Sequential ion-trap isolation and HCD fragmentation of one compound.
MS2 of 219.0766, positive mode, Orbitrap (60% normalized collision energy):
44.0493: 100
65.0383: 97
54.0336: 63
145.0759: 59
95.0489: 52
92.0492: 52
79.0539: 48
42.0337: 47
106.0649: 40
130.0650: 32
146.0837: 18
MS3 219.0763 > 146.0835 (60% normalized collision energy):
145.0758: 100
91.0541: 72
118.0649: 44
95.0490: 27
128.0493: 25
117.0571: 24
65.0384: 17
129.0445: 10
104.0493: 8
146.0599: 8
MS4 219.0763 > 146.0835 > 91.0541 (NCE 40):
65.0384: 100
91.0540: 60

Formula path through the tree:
C11H11N2O3+ -(C2HO3)-> C9H10N2+
Q: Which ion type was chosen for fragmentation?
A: [M+H]+
Q: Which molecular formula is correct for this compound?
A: C11H10N2O3
Q: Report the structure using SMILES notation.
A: CC1=NN(c2ccc(C(=O)O)cc2)C(=O)C1
